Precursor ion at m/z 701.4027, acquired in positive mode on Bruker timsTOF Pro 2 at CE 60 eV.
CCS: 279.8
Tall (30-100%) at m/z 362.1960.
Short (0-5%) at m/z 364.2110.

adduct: [2M+Na]+
formula: C19H25N5O
fragments: 362.1960 C19H25N5NaO+
rdbe: 10
